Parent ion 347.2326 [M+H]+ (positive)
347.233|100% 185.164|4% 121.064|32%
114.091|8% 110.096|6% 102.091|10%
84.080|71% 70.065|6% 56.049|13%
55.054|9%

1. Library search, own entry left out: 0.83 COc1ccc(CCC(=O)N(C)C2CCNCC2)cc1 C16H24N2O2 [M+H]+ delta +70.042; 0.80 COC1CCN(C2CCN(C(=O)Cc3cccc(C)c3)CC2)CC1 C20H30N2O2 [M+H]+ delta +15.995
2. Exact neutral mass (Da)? 346.2256
3. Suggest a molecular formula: C20H30N2O3
4. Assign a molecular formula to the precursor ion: C20H31N2O3+
5. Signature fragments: 121.064 = methoxybenzyl; 84.080 = tetrahydropyridinium (piperidine type); 70.065 = pyrrolinium (proline/pyrrolidine immonium)
6. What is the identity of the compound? 3-(4-methoxyphenyl)-1-[4-(3-methoxypyrrolidin-1-yl)piperidin-1-yl]propan-1-one
7. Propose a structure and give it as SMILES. COc1ccc(CCC(=O)N2CCC(N3CCC(OC)C3)CC2)cc1
8. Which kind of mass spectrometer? Orbitrap ID-X
9. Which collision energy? merged NCE 20/45/60
